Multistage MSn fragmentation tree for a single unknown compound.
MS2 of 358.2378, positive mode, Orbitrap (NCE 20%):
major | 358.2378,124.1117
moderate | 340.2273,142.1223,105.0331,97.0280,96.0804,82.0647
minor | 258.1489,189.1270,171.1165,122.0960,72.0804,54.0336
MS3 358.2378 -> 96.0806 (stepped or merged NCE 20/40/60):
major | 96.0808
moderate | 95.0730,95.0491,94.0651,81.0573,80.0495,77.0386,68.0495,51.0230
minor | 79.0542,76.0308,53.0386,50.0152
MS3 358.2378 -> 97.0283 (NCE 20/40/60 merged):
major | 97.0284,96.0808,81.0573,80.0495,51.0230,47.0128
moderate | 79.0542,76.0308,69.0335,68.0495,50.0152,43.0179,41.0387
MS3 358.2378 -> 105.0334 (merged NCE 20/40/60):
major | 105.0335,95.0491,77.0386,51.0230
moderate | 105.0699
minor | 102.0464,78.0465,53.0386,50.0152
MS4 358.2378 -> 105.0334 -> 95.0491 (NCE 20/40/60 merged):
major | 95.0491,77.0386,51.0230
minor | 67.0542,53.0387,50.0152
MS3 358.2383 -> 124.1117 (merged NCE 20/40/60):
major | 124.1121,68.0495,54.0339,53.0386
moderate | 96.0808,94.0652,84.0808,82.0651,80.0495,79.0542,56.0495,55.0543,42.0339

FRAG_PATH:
C22H32NO3+ -(C16H22O3)-> C6H10N+
C22H32NO3+ -(C17H27NO)-> C5H5O2+
C22H32NO3+ -(C15H27NO2)-> C7H5O+
C22H32NO3+ -(C14H18O3)-> C8H14N+
- Selected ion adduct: [M+H]+
- MolecularFormula: C22H31NO3
- Structure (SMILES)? CCN(CC)CC#CCOC(=O)C(O)(c1ccccc1)C1CCCCC1
- Name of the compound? oxybutynin
